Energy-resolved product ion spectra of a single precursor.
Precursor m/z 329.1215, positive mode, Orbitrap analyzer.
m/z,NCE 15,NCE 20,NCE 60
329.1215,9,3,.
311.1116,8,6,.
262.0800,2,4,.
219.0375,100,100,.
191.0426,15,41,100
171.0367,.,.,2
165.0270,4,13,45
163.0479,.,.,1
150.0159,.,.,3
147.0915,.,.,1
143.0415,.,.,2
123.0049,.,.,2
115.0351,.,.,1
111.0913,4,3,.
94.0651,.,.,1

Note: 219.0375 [C8H6F3N2O2+] is the top peak at low CE, replaced by 191.0426 [C7H6F3N2O+] once the energy is high.
ADDUCT	[M+H]+
FORMULA	C14H15F3N4O2
SMILES	CC(C(=O)NCCn1cccc1)n1nc(C(F)(F)F)ccc1=O
